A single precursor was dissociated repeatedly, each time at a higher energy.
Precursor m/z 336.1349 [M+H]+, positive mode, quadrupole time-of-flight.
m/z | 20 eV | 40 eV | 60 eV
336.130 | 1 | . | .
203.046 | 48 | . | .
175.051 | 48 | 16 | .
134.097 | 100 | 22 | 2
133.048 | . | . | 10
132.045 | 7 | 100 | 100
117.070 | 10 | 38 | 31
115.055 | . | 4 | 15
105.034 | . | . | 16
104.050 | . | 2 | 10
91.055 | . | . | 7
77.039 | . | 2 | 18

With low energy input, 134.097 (C9H12N+) is the prominent product ion; with high energy input, 132.045 (C8H6NO+) is.
{"fragments": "203.046 C10H7N2O3+; 175.051 C9H7N2O2+; 134.097 C9H12N+; 132.045 C8H6NO+; 117.070 C9H9+; 115.055 C9H7+; 77.039 C6H5+", "formula": "C19H17N3O3", "smiles": "CC1c2ccccc2CN1C(=O)Cn1c(=O)[nH]c(=O)c2ccccc21"}
